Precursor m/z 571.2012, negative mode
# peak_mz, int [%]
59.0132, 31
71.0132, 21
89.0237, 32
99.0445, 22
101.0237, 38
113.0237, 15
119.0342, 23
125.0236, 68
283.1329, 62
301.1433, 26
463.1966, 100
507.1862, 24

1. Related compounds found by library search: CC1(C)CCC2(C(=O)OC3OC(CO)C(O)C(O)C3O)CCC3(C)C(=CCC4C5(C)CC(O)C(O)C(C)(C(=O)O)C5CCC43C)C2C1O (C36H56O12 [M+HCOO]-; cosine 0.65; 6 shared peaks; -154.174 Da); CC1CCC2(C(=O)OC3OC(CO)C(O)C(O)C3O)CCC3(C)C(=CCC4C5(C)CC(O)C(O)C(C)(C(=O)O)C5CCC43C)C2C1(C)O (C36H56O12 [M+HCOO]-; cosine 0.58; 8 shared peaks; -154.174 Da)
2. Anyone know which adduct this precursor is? [M-H]-
3. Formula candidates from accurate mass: C21H36ClF2N6O6P (-1.0 ppm), C18H37ClF3N6O7P (-3.0 ppm), C26H36O14 (-3.5 ppm), C24H36ClF3N2O8 (-4.8 ppm); 312 CHNOPSFCl formulas within 5 ppm
4. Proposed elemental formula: C26H36O14
5. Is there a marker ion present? 113.0237 = hexuronic-acid or hexose ring fragment; 59.0132 = acetate or sugar cross-ring ion
6. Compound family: Prenol lipids
7. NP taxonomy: Terpenoids / Triterpenoids
8. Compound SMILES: O1CC23C4CC5C(C)=CC(OC6OC(CO)C(O)C(O)C6O)C(O)C5(C)C2C1(O)C(O)C(=C)C3(O)C(O)C(=O)O4
9. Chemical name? Eurycomanol 2-O-
10. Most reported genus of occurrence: Eurycoma
11. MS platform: Orbitrap ID-X
12. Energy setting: NCE 30%
